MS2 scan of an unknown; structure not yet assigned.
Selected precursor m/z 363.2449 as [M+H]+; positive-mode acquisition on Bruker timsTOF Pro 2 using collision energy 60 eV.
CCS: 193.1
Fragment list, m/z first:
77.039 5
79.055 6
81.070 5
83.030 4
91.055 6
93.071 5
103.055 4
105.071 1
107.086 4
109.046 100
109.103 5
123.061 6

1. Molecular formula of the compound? C21H31FN2O2
2. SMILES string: CC(C)(CNC(=O)NC1CCC2(CCOCC2)CC1)c1cccc(F)c1
